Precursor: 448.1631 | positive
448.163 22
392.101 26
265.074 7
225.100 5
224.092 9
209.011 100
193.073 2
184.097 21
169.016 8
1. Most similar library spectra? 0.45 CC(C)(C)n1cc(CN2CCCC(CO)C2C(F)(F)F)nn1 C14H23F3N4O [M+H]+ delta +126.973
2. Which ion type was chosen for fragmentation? [M+H]+
3. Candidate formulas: C22H26ClN3O5 (-0.6 ppm), C13H28ClFN7O5P (-0.9 ppm), C21H32ClFNO2PS (-1.3 ppm), C17H29ClF3N3O3S (-2.7 ppm); 103 CHNOPSFCl formulas within 5 ppm
4. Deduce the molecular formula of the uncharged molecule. C22H26ClN3O5
5. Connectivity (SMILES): COc1cc(NC(=O)Cn2c3ccc(Cl)cc3c(=O)n2C(C)(C)C)cc(OC)c1OC
6. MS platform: Orbitrap ID-X
7. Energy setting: NCE 20
